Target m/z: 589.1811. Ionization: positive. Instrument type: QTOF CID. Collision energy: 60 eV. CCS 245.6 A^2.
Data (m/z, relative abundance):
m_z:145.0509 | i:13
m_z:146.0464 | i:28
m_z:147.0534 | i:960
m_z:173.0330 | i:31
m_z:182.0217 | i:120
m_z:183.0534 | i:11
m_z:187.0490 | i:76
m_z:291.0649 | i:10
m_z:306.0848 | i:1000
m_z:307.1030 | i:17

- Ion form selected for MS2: [2M+Na]+
- Chemical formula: C15H13N3O3
- Formula, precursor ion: C30H26N6NaO6+
- Peak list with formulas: 306.0848 C15H13N3NaO3+; 182.0217 C9H5NNaO2+; 173.0330 C7H6N2NaO2+; 147.0534 C6H8N2NaO+
- Connectivity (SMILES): c12ccccc1c(CC(=O)Nc1ncccc1OC)no2
